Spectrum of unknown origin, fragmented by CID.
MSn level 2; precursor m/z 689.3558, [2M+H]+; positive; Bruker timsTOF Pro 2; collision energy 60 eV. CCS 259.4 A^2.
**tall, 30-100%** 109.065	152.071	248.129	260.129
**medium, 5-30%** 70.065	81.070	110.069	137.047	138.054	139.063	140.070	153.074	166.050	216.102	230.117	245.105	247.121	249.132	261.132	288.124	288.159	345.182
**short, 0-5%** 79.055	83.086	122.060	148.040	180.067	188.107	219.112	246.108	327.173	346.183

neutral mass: 344.1736
fragments: 260.129 C15H18NO3+; 248.129 C14H18NO3+; 152.071 C8H10NO2+; 140.070 C7H10NO2+; 109.065 C7H9O+
formula: C19H24N2O4
groups: amide, methoxy, benzene ring
smiles: COc1ccc(NC(=O)C2C3CCCC32)cc1OCC(=O)NC1CC1
